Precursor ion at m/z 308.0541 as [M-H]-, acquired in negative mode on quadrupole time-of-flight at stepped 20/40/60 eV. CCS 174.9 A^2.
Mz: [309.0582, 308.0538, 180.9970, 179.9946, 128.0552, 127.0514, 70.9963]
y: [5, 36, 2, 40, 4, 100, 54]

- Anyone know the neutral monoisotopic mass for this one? 309.0606
- Possible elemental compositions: C9H12FN3O8 (+1.7 ppm), C13H15N3O2S2 (+2.6 ppm), C7H11F4N3O6 (+9.6 ppm); 66 CHNOPSFCl formulas within 10 ppm
- Neutral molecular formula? C13H15N3O2S2
- Report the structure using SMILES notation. Cc1nc(-c2ccsc2)sc1C(=O)NC(C)(C)C(N)=O
